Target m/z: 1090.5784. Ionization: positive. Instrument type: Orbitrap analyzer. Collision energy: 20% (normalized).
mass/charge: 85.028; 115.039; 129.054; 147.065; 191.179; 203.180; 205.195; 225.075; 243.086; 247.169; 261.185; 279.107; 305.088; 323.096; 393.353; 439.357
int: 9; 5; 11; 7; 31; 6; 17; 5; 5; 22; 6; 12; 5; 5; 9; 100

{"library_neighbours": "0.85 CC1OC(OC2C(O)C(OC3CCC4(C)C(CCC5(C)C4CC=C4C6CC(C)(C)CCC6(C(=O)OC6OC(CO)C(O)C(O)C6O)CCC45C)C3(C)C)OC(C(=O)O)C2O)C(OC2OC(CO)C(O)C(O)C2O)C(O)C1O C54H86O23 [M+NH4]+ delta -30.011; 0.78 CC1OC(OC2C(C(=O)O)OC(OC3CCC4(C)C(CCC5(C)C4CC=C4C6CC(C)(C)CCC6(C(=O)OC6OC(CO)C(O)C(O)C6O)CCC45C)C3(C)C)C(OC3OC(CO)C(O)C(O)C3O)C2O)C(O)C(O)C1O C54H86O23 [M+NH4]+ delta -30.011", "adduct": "[M+NH4]+", "formula": "C53H84O22", "class": "Terpene glycosides", "groups": "carboxylic acid, ester, alcohol, glycoside", "smiles": "CC1OC(OC2C(O)COC(OC3C(OC4CCC5(C)C(CCC6(C)C5CC=C5C7CC(C)(C)CCC7(C(=O)OC7OC(CO)C(O)C(O)C7O)CCC56C)C4(C)C)OC(C(=O)O)C(O)C3O)C2O)C(O)C(O)C1O"}
